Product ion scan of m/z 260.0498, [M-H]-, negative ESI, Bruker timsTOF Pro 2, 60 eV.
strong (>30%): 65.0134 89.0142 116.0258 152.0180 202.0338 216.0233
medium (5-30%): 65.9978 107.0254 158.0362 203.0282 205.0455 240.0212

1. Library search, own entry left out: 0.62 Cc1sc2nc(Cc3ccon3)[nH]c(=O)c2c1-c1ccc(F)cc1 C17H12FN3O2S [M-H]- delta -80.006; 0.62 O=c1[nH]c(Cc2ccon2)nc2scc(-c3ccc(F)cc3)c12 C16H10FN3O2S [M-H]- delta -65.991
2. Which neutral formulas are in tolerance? C12H11N3O2S (-0.5 ppm), C7H11F4N3OS (+4.5 ppm), C5H14ClFN5O2P (+5.0 ppm); 32 CHNOPSFCl formulas within 10 ppm
3. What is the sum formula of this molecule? C12H11N3O2S
4. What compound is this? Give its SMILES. Cc1sc2nc(Cc3ccon3)[nH]c(=O)c2c1C
